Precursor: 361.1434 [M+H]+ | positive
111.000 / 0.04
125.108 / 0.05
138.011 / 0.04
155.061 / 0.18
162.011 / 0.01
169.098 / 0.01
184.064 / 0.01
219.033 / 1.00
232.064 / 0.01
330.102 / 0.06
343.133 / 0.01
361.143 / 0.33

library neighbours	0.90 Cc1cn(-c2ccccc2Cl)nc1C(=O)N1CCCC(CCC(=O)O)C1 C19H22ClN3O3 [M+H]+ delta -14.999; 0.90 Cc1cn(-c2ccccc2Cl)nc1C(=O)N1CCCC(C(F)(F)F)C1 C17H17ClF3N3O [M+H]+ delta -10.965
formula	C18H21ClN4O2
precursor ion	C18H22ClN4O2+
fragments	330.102 C17H17ClN3O2+, 219.033 C11H8ClN2O+, 155.061 C10H7N2+
smiles	CNC(=O)C1CCCN(C(=O)c2nn(-c3ccccc3Cl)cc2C)C1
instrument	Bruker timsTOF Pro 2
collision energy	20/40/60 eV combined
ccs	183.0
